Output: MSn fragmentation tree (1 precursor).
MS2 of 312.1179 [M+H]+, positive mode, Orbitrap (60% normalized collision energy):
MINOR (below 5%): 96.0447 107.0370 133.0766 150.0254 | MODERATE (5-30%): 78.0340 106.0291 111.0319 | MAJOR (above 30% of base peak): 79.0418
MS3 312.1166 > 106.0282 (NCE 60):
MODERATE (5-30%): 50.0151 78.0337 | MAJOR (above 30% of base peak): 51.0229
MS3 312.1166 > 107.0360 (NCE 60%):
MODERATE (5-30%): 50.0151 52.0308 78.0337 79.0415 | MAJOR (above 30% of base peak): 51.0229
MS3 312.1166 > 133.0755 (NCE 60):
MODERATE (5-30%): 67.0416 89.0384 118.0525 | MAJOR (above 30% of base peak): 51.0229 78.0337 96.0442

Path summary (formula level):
C17H18N3OS+ -(C11H14N2S)-> C6H4NO+
C17H18N3OS+ -(C11H13N2S)-> C6H5NO+
formula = C17H17N3OS
smiles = C1c2sc(NC(=O)c3ccncc3)c(C#N)c2CCC1CC
